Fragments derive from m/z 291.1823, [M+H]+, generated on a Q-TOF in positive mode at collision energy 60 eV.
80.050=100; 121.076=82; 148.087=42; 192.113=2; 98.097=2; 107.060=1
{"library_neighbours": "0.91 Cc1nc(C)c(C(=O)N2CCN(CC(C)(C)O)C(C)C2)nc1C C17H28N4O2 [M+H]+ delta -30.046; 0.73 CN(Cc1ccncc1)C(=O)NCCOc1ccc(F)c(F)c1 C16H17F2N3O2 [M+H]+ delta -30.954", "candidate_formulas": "C12H23FN4O3 (-1.4 ppm), C15H22N4O2 (+2.6 ppm), C15H30OS2 (+4.2 ppm), C10H20F2N8 (-9.9 ppm); 12 CHNOPSFCl formulas within 10 ppm", "formula": "C15H22N4O2", "precursor_ion": "C15H23N4O2+", "fragments": "148.087 C8H10N3+, 121.076 C7H9N2+, 80.050 C5H6N+", "groups": "amide, lactam, piperazine", "smiles": "Cc1nc(C)c(C(=O)N2CCNC(=O)C2C(C)C)nc1C", "name": "3-(propan-2-yl)-4-(3,5,6-trimethylpyrazine-2-carbonyl)piperazin-2-one"}
